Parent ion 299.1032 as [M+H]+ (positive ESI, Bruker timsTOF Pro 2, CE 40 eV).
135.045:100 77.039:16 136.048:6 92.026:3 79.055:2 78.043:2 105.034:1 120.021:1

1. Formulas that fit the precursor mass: C16H14N2O4 (+1.9 ppm), C14H16F2N2OS (+2.6 ppm), C11H14F4N2O3 (+6.3 ppm); 44 CHNOPSFCl formulas within 10 ppm
2. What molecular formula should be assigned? C16H14N2O4
3. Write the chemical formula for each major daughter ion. 135.045 C8H7O2+, 92.026 C6H4O+, 77.039 C6H5+
4. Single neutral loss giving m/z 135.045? C8H8N2O2
5. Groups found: amide, lactam, methoxy, benzene ring
6. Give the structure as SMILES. COc1ccccc1C(=O)Nc1ccc2c(c1)OCC(=O)N2
7. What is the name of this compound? 2-methoxy-N-(3-oxo-3,4-dihydro-2H-1,4-benzoxazin-7-yl)benzamide
